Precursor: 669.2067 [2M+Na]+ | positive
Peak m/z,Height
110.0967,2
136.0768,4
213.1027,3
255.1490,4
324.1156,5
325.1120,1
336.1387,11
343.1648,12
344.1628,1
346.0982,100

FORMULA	C15H15F2N3O3
GROUPS	amide; benzene ring
SMILES	NC(=O)c1nc2cc(NC(=O)C3(C(F)F)CCCC3)ccc2o1
NAME	5-[1-(difluoromethyl)cyclopentaneamido]-1,3-benzoxazole-2-carboxamide
INSTRUMENT	Bruker timsTOF Pro 2
COLLISION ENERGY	stepped 20/40/60 eV
CCS	243.9
